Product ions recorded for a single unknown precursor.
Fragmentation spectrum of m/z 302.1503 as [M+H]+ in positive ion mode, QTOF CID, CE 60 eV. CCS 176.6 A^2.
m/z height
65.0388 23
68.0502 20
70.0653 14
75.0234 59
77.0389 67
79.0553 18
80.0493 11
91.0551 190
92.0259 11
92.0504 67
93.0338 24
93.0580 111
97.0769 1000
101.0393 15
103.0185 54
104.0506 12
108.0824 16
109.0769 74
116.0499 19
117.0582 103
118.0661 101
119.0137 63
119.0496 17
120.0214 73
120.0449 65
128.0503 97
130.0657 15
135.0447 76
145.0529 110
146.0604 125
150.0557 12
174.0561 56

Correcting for [M+H]+, the parent compound comes out at 302.1503 - 1.0073 = 301.1430 Da.
Mass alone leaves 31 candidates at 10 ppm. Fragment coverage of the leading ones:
C9H19N9OS -1.0 ppm, 96%
C16H19N3O3 +1.3 ppm, 99%
C10H20N7O2P +4.7 ppm, 94%
C9H16FN9O2 +6.4 ppm, 96%
Coverage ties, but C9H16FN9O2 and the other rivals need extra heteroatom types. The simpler C16H19N3O3 is right (+1.3 ppm; RDBE 9).
Interpreting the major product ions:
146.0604 C9H8NO+, loss of C7H12N2O2
145.0529 C9H7NO+, loss of C7H13N2O2
97.0769 C5H9N2+, loss of C11H11NO3
93.0580 C6H7N+, loss of C10H13N2O3
91.0551 C7H7+, loss of C9H13N3O3
Here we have methyl 3-[3-(3,5-dimethyl-1H-pyrazol-1-yl)propanamido]benzoate, C16H19N3O3, whose SMILES is COC(=O)c1cccc(NC(=O)CCn2nc(C)cc2C)c1.
